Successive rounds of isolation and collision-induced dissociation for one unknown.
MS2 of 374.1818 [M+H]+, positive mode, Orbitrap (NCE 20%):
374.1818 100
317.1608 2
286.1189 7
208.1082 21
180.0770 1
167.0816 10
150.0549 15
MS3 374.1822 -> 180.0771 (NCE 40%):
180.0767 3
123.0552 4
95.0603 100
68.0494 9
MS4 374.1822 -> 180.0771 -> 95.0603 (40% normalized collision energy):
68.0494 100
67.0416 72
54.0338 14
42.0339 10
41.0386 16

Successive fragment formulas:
C18H24N5O4+ -(C10H14N2O2)-> C8H10N3O2+ -(C3H3NO2)-> C5H7N2+
Q: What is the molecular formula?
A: C18H23N5O4
Q: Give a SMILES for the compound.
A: Cn1c(N2CCC(NCc3cc4c(cn3)OCCO4)C2)cc(=O)n(C)c1=O
